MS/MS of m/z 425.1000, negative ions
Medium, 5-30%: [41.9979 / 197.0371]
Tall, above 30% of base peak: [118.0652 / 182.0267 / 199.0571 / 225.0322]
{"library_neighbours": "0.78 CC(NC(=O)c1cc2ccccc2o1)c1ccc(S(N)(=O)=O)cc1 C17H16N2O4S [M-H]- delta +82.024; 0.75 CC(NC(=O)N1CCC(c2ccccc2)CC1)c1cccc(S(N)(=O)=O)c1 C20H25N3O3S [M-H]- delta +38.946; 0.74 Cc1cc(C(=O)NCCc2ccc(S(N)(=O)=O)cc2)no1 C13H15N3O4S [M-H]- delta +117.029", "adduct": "[M-H]-", "candidate_formulas": "C16H21F3N2O6S (+0.1 ppm), C22H22N2O3S2 (+0.2 ppm), C12H18ClF3N10S (-1.1 ppm), C14H21ClF6N4S (-1.6 ppm), C12H28FN2O7PS2 (+3.1 ppm); 139 CHNOPSFCl formulas within 5 ppm", "formula": "C22H22N2O3S2", "precursor_ion": "C22H21N2O3S2-", "diagnostic_ions": "41.9979 = cyanate", "smiles": "O=C(NCCc1ccc(S(N)(=O)=O)cc1)C(Sc1ccccc1)c1ccccc1", "instrument": "Orbitrap ID-X", "collision_energy": "stepped or merged NCE 20/30/60"}
